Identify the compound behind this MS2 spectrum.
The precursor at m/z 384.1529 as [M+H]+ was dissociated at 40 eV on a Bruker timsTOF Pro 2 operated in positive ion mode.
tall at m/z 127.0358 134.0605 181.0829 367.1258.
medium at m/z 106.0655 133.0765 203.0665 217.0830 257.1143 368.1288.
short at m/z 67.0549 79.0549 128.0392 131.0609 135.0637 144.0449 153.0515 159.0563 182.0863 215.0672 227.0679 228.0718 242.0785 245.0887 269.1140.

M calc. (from [M+H]+): 384.1529 - 1.0073 = 383.1456 Da
Mass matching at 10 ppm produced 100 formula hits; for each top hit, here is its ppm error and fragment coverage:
C14H19F2N9S +1.1 ppm, 95%
C21H19F2N3O2 +2.8 ppm, 99%
C14H27FN3O4PS +3.2 ppm, 98%
Equal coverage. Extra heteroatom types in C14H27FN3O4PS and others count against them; C21H19F2N3O2 stands (+2.8 ppm, RDBE 13).
Can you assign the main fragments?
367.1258 C21H17F2N2O2+, loss of ammonia (H3N)
245.0887 C14H11F2N2+, loss of C7H9NO2
181.0829 C11H11F2+, loss of C10H9N3O2
144.0449 C9H6NO+, loss of C12H14F2N2O
134.0605 C8H8NO+, loss of C13H12F2N2O
133.0765 C8H9N2+, loss of C13H11F2NO2
131.0609 C8H7N2+, loss of C13H13F2NO2
127.0358 C7H5F2+, loss of C14H15N3O2
106.0655 C7H8N+, loss of C14H12F2N2O2
Match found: C21H19F2N3O2 / NC(=O)c1cccc(Cc2noc(C3(c4cc(F)cc(F)c4)CCCC3)n2)c1
